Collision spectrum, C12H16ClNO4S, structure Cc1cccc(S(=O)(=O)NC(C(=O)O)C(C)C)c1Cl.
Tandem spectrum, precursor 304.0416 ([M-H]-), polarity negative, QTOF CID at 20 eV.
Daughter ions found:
BIG PEAKS (>30%):
188.9782 [C7H6ClO2S-] 203.9897 [C7H7ClNO2S-] 304.0423 [C12H15ClNO4S-]
MID-SIZE PEAKS (5-30%):
98.9315 240.0701 [C11H14NO3S-]
SMALL PEAKS (<5%):
125.0163 [C7H6Cl-]
CCS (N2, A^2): 164.2
